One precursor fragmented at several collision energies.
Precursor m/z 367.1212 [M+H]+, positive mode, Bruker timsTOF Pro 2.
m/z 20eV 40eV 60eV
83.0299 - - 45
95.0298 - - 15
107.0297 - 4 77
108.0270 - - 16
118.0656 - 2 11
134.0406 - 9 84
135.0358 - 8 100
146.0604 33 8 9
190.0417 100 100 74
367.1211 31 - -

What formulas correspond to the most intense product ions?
190.0417 C9H5FN3O+; 146.0604 C9H8NO+; 118.0656 C8H8N+; 95.0298 C6H4F+
Neutral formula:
C19H15FN4O3
Which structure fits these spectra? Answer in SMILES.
COC(=O)c1ccc2c(c1)CCN2C(=O)c1cnn(-c2ccc(F)cc2)n1
